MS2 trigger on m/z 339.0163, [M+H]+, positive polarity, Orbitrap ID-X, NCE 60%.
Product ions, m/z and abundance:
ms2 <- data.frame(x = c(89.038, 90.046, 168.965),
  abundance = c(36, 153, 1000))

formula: C14H15BrN2OS
fragments: 168.965 C7H6Br+; 90.046 C7H6+; 89.038 C7H5+
groups: thioether, benzene ring, pyrimidine, aryl bromide
smiles: CCc1c(C)[nH]c(SCc2ccc(Br)cc2)nc1=O
